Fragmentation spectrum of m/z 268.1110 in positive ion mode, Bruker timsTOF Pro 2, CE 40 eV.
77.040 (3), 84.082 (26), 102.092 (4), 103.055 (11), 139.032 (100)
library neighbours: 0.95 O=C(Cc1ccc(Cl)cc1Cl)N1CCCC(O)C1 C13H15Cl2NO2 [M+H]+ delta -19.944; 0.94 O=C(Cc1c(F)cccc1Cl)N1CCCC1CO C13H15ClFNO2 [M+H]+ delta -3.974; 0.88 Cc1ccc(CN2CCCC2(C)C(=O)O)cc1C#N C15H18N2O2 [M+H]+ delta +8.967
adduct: [M+H]+
formula: C14H18ClNO2
groups: amide, alcohol, benzene ring, piperidine, aryl chloride
smiles: c1(Cl)cccc(C)c1CC(=O)N1CCCC(O)C1
name: 2-(2-chloro-6-methylphenyl)-1-[(3S)-3-hydroxypiperidin-1-yl]ethan-1-one
